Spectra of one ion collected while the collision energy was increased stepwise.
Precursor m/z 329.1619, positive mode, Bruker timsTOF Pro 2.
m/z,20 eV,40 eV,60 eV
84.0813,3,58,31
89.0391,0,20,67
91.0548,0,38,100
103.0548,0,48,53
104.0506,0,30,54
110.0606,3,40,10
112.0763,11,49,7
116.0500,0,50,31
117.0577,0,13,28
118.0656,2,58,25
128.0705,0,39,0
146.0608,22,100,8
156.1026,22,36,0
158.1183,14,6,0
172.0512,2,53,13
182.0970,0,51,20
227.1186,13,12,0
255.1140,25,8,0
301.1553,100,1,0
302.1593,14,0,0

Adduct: [M+H]+
Fragments: 172.0512 C9H6N3O+; 158.1183 C8H16NO2+; 156.1026 C8H14NO2+; 146.0608 C9H8NO+; 128.0705 C6H10NO2+; 118.0656 C8H8N+; 112.0763 C6H10NO+; 110.0606 C6H8NO+
Formula: C17H20N4O3
Smiles: CCOC(=O)C1CCCN(C(=O)c2nn[nH]c2-c2ccccc2)C1
